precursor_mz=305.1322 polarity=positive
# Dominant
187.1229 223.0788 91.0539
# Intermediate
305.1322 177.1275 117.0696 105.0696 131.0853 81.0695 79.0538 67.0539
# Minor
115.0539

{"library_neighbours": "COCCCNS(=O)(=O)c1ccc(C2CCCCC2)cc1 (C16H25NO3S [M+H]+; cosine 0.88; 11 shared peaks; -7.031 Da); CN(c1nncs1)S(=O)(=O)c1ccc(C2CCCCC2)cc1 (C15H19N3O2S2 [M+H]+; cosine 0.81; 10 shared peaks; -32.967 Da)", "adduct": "[M+H]+", "neutral_mass": "304.1245", "formula": "C16H20N2O2S", "precursor_ion": "C16H21N2O2S+", "fragments": "223.0788 C12H15O2S+, 117.0696 C9H9+, 91.0539 C7H7+", "diagnostic_ions": "91.0539 = benzyl/tropylium", "name": "1-[(4-cyclohexylphenyl)sulfonyl]-3-methylpyrazole", "smiles": "Cc1ccn(S(=O)(=O)c2ccc(C3CCCCC3)cc2)n1", "instrument": "Orbitrap ID-X", "collision_energy": "merged NCE 20/30/60"}
